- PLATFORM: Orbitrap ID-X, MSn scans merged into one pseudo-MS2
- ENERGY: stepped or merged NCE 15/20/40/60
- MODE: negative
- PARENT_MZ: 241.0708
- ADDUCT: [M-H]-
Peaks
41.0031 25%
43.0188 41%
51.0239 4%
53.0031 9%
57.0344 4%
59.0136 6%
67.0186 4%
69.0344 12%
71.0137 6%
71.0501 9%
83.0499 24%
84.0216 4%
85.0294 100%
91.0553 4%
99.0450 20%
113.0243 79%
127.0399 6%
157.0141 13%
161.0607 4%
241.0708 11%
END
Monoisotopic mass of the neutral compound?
242.0790
What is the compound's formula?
C11H14O6
Identify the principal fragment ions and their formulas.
113.0243 C5H5O3-; 85.0294 C4H5O2-; 43.0188 C2H3O-
Classification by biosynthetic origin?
Polyketides > Cyclic polyketides
Can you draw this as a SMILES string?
CC=CC1OC2=C(C(=O)OC2(C)O)C(O)C1O
Compound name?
Massarilactone D
Has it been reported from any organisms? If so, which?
Carpobrotus edulis
